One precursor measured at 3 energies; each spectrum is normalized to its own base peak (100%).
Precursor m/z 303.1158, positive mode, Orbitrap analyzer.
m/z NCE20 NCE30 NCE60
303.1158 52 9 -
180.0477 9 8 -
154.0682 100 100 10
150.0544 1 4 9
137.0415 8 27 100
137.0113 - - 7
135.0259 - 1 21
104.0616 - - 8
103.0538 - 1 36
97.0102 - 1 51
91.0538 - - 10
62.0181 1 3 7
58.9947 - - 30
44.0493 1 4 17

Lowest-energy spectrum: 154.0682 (C8H12NS+) on top. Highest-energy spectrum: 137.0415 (C8H9S+) on top.
1. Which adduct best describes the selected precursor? [M+H]+
2. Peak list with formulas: 154.0682 C8H12NS+, 137.0415 C8H9S+, 135.0259 C8H7S+, 97.0102 C5H5S+, 91.0538 C7H7+, 44.0493 C2H6N+
3. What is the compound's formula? C16H18N2O2S
4. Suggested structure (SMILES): COc1cccc(NC(=O)N2CCC(c3cccs3)C2)c1
5. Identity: N-(3-methoxyphenyl)-3-(thiophen-2-yl)pyrrolidine-1-carboxamide
